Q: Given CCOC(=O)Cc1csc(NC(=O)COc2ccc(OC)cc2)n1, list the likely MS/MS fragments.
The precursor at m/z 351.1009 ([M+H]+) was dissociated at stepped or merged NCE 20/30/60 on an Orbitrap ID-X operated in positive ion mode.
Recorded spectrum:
109.0646 12 C7H9O+
112.0087 18 C4H4N2S+
113.0166 38 C4H5N2S+
125.0166 55 C5H5N2S+
137.0595 17 C8H9O2+
158.0144 10 C5H6N2O2S+
186.0456 27 C7H10N2O2S+
187.0534 34 C7H11N2O2S+
199.0534 17 C8H11N2O2S+
228.0562 10 C9H12N2O3S+
277.0641 50 C13H13N2O3S+
351.1001 100 C16H19N2O5S+
